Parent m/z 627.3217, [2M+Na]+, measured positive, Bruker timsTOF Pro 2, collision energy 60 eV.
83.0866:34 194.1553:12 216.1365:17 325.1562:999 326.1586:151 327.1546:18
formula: C14H26N2O3S
smiles: CN(C)S(=O)(=O)C1CCCN(C(=O)C(C)(C)C(=C)C)C1
